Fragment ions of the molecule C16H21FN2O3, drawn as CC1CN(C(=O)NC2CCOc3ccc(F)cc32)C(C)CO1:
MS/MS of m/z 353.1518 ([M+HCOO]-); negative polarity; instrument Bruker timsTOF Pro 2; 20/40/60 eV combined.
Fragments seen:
111.0245 14
114.0933 3
164.0146 2
166.0673 3
192.0461 8
279.1156 12
307.1474 100
